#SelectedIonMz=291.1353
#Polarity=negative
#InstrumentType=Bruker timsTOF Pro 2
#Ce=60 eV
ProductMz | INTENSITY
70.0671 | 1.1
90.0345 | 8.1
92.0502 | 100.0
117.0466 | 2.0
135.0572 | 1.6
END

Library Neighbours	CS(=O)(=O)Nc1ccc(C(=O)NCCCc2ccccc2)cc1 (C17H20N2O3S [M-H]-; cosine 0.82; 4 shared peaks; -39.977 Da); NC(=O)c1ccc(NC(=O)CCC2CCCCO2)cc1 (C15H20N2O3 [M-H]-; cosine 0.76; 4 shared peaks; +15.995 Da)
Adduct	[M-H]-
Formula	C15H20N2O4
Smiles	CCC1(NC(=O)c2ccc(C(=O)O)c(C)n2)CCOCC1
